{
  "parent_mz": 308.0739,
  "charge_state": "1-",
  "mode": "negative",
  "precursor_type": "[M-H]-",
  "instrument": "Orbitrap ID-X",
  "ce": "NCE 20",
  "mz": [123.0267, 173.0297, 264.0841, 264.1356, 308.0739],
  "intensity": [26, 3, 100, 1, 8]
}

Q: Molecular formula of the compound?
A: C18H15NO2S
Q: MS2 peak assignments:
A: 264.0841 C17H14NS-, 123.0267 C7H7S-
Q: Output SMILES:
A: Cc1ccc(SCc2nc3ccccc3cc2C(=O)O)cc1
